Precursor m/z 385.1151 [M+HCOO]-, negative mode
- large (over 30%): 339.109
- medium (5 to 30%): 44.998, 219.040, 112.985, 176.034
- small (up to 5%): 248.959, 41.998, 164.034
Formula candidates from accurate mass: C9H17F5N4O4 (-0.3 ppm), C17H16N4O4 (-0.8 ppm), C16H20O8 (+3.2 ppm), C9H21Cl2F3N6 (+3.6 ppm), C10H13FN10O3 (+3.8 ppm); 38 CHNOPSFCl formulas within 5 ppm. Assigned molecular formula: C17H16N4O4. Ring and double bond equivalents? 12. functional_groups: amide; benzene ring. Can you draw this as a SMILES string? CCn1cccc1-c1noc(CNC(=O)c2ccc3c(c2)OCO3)n1. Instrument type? Orbitrap ID-X. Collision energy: 15% (normalized).
